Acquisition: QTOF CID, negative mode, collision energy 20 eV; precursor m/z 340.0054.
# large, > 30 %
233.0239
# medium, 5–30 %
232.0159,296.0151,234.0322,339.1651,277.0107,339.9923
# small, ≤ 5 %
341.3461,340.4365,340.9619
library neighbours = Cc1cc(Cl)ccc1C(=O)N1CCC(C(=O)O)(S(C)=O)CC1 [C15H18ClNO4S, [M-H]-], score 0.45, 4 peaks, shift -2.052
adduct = [M-H]-
formula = C14H12ClNO5S
smiles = CS(=O)Cc1cc(NC(=O)c2cc(C(=O)O)co2)ccc1Cl
